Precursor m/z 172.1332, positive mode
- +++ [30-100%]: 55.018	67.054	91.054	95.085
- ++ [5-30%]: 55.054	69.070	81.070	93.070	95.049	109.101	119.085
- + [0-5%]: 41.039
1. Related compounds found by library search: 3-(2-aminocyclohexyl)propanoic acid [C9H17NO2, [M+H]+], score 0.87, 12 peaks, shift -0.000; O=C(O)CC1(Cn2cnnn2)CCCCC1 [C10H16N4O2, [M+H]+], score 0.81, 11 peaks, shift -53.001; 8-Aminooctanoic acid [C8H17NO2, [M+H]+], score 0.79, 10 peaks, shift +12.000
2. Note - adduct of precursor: [M+H]+
3. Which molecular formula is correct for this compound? C9H17NO2
4. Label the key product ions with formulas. 95.085 C7H11+; 93.070 C7H9+; 67.054 C5H7+; 55.054 C4H7+; 55.018 C3H3O+
5. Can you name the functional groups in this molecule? carboxylic acid, primary amine
6. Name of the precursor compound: gabapentin
7. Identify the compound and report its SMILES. NCC1(CC(=O)O)CCCCC1
8. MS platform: Orbitrap ID-X
9. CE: NCE 60%
